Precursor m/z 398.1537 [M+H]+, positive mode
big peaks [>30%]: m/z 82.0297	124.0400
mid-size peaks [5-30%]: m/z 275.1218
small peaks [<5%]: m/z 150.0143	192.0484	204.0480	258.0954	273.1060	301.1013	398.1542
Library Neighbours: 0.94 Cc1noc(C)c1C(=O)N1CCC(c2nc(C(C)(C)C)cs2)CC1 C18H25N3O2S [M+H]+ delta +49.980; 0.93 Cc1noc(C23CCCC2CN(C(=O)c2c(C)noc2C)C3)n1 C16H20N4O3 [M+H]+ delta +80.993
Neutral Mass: 397.1460
Formula: C21H23N3O3S
Fragments: 301.1013 C16H17N2O2S+, 275.1218 C15H19N2OS+, 258.0954 C15H16NOS+, 124.0400 C6H6NO2+, 82.0297 C4H4NO+
Smiles: COc1ccccc1-c1csc(C2CCN(C(=O)c3c(C)noc3C)CC2)n1
Instrument: Bruker timsTOF Pro 2
Collision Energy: 40 eV
Ccs: 193.6
